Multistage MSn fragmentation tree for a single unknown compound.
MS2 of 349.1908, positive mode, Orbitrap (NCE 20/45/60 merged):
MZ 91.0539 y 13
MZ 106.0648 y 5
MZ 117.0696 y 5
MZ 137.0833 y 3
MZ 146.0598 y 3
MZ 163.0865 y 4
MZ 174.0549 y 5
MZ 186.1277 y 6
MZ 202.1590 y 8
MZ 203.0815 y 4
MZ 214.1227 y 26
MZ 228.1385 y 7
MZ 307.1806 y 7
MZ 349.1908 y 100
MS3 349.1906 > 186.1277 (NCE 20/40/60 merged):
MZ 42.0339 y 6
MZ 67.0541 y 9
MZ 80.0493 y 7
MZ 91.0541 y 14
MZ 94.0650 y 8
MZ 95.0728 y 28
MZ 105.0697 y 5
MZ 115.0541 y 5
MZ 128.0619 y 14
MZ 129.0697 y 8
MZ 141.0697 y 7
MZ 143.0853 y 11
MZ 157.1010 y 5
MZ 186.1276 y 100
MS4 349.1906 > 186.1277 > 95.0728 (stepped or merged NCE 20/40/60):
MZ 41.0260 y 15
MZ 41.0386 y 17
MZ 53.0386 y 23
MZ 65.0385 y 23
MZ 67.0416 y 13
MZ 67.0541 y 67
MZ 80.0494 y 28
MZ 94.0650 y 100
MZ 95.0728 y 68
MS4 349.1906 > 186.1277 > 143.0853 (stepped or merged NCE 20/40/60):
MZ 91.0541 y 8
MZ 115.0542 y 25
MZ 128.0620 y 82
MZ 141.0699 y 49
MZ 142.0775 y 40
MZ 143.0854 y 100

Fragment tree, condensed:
C22H25N2O2+ -(C9H9NO2)-> C13H16N+ -(C7H7)-> C6H9N+
C22H25N2O2+ -(C9H9NO2)-> C13H16N+ -(C2H5N)-> C11H11+
What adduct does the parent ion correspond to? [M+H]+. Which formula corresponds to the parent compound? C22H24N2O2. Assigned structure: O=C1CC(N2CCC(Cc3ccccc3)CC2)C(=O)N1c1ccccc1.
